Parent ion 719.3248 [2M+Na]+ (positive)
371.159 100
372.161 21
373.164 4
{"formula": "C18H24N2O5", "smiles": "O=C(CN1CCCCC(O)C1=O)NCc1cccc2c1OCCCO2", "instrument": "Bruker timsTOF Pro 2", "collision_energy": "20/40/60 eV combined", "ccs": "251.8"}
